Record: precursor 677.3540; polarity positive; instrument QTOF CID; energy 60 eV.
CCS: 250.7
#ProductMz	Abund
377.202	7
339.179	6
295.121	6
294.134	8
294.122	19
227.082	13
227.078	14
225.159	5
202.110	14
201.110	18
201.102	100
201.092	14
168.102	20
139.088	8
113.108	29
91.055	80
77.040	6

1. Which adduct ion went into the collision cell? [2M+H]+
2. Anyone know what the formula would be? C19H22N4O2
3. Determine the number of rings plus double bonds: 11
4. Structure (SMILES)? CN(C)CC#CCNC(=O)Nc1cccn(Cc2ccccc2)c1=O
